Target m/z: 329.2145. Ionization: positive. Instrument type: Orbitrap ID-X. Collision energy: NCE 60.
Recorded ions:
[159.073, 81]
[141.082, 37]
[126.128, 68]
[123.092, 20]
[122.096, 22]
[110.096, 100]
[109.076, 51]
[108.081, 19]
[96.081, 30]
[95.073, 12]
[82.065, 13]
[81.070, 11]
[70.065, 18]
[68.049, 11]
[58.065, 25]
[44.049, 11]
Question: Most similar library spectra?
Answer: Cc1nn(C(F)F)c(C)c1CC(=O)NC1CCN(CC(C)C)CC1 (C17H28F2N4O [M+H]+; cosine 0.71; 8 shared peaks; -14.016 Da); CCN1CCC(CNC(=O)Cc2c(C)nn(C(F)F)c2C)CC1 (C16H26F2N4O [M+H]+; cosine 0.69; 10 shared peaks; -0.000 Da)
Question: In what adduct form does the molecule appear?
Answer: [M+H]+
Question: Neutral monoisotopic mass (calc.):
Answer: 328.2075
Question: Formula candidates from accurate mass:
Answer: C16H26F2N4O (-0.7 ppm), C18H30ClFN2 (-2.8 ppm), C11H24N10O2 (-3.5 ppm); 10 CHNOPSFCl formulas within 5 ppm
Question: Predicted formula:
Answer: C16H26F2N4O
Question: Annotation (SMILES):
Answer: Cc1nn(C(F)F)c(C)c1CC(=O)NCCC1CCN(C)CC1
